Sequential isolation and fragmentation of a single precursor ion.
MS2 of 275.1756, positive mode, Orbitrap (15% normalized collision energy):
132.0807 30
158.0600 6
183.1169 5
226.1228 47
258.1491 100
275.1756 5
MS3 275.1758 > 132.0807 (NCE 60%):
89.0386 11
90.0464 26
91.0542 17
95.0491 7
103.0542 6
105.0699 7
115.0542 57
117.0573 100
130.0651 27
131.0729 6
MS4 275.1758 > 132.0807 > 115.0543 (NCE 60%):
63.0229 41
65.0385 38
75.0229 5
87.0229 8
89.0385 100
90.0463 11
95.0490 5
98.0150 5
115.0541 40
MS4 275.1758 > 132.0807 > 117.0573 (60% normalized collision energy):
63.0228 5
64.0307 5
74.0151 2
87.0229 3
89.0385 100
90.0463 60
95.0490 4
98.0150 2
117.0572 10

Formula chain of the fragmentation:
C16H23N2O2+ -(C7H13NO2)-> C9H10N+ -(H3N)-> C9H7+
C16H23N2O2+ -(C7H13NO2)-> C9H10N+ -(CH3)-> C8H7N+
Ionization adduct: [M+H]+. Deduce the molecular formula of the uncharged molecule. C16H22N2O2. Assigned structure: O=C(CC1(OC)CCC1)NC1Cc2ccccc2C1N. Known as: N-[(1R,2R)-1-amino-2,3-dihydro-1H-inden-2-yl]-2-(1-methoxycyclobutyl)acetamide.
